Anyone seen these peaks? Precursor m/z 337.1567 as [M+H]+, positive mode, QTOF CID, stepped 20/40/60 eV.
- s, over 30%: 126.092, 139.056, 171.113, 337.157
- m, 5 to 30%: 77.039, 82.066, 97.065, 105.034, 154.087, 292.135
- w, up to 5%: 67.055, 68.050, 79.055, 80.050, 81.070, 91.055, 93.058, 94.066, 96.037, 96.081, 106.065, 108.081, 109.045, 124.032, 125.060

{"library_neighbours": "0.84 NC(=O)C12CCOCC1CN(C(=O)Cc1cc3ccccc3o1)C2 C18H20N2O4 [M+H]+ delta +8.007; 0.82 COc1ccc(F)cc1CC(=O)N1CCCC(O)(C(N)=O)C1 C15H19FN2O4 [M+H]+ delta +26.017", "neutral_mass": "336.1485", "formula": "C17H21FN2O4", "fragments": "292.135 C16H19FNO3+; 171.113 C8H15N2O2+; 154.087 C8H12NO2+; 139.056 C8H8FO+; 126.092 C7H12NO+; 97.065 C6H9O+; 96.037 C6H5F+; 82.066 C5H8N+", "diagnostic_ions": "109.045 = fluorobenzyl", "groups": "amide, methoxy, benzene ring, pyrrolidine, aryl fluoride", "smiles": "C(=O)(Cc1ccc(OC)c(F)c1)N1CC2COCCC2(C(N)=O)C1"}
